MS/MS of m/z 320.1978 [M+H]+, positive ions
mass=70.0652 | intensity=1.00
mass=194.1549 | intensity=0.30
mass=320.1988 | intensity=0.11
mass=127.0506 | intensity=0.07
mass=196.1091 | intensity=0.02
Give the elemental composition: C17H25N3O3. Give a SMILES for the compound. COc1nccnc1OC1CCN(C(=O)CCC2CCCC2)C1. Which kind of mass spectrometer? Orbitrap ID-X. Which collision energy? NCE 20%.
